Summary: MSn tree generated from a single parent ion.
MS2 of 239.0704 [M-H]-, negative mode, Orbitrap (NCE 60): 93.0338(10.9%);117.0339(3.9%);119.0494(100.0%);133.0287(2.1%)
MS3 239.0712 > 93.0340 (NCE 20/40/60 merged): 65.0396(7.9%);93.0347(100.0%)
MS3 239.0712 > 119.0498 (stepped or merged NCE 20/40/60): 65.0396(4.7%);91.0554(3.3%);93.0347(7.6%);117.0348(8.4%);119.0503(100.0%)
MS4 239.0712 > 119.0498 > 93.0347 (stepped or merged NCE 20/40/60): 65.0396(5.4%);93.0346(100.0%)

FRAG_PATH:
C15H11O3- -(C9H6O2)-> C6H5O-
C15H11O3- -(C7H4O2)-> C8H7O- -(C2H2)-> C6H5O-
1. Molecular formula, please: C15H12O3
2. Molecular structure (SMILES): O=C1CC(O)(c2ccccc2)Oc2ccccc21
3. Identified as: 2-hydroxyflavanone
